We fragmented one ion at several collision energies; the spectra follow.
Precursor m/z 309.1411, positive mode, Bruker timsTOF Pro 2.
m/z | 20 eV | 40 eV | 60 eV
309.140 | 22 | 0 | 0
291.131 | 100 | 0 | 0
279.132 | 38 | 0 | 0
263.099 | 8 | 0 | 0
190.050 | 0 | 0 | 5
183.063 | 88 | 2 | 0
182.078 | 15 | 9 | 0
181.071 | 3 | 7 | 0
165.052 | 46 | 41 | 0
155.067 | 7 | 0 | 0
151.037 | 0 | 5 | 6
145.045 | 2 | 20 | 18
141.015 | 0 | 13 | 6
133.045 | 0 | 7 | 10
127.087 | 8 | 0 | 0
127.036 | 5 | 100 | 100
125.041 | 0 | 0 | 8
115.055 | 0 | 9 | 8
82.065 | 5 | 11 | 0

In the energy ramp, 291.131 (C16H17F2N2O+) starts as the base peak and 127.036 (C7H5F2+) ends as it.
Adduct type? [M+H]+. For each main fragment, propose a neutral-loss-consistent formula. 291.131 C16H17F2N2O+, 279.132 C15H17F2N2O+, 183.063 C10H9F2O+, 182.078 C10H10F2N+, 165.052 C10H7F2+, 145.045 C10H6F+, 141.015 C7H3F2O+, 127.036 C7H5F2+. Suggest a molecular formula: C16H18F2N2O2. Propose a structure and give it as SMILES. CCC(C)(C#N)C(=O)NC1CCOC1c1ccc(F)c(F)c1. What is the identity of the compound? rac-2-cyano-N-[(2R,3S)-2-(3,4-difluorophenyl)oxolan-3-yl]-2-methylbutanamide.
